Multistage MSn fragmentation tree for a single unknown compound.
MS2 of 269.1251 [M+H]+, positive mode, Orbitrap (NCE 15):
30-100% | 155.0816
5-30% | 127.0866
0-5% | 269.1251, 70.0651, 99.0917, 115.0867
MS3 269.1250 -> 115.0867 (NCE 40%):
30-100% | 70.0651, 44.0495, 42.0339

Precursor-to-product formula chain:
C11H17N4O4+ -(C6H6N2O3)-> C5H11N2O+
1. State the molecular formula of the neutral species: C11H16N4O4
2. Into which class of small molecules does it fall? Carboxylic acids and derivatives / Amino acids, peptides, and analogues
3. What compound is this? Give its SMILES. CC(CN1CC(=O)NC(=O)C1)N1CC(=O)NC(=O)C1
4. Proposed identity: Dexrazoxane
